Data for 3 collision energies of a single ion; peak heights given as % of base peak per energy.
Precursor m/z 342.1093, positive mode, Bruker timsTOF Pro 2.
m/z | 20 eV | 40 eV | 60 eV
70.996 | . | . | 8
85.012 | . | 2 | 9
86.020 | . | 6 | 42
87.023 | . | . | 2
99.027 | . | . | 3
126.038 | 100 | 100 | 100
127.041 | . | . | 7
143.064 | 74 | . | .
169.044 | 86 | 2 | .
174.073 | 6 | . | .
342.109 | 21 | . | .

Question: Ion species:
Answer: [M+H]+
Question: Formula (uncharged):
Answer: C15H17F2N3O2S
Question: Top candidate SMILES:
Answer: Cc1nc(CNC(=O)NCCOc2ccc(F)cc2F)sc1C
Question: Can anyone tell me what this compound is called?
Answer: 1-[2-(2,4-difluorophenoxy)ethyl]-3-[(4,5-dimethyl-1,3-thiazol-2-yl)methyl]urea
